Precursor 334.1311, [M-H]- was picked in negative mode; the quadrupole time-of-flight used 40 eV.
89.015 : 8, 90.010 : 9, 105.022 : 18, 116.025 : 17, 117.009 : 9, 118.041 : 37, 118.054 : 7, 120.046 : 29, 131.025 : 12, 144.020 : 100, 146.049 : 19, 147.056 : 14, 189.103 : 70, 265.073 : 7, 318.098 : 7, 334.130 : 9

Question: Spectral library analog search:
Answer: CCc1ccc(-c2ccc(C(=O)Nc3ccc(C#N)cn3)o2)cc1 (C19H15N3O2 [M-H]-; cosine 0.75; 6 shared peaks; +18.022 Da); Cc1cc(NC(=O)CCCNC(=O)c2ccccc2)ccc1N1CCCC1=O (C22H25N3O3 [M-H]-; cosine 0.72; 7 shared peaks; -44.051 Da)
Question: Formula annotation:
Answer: C18H17N5O2
Question: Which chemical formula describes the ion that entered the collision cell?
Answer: C18H16N5O2-
Question: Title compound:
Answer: N-(3-cyanopyridin-4-yl)-6-ethyl-3-(propan-2-yl)-[1,2]oxazolo[5,4-b]pyridine-4-carboxamide
Question: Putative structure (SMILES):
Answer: CCc1cc(C(=O)Nc2ccncc2C#N)c2c(C(C)C)noc2n1
